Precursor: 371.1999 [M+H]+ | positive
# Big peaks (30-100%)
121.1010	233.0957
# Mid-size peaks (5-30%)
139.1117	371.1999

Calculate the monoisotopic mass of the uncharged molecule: 370.1926
Empirical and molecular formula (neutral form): C18H30N2O4S
In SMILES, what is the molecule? O=C(CCC1CCCCC1)N1CCN(C(=O)C2CCS(=O)(=O)C2)CC1
Instrument: Orbitrap ID-X
CE: NCE 20%
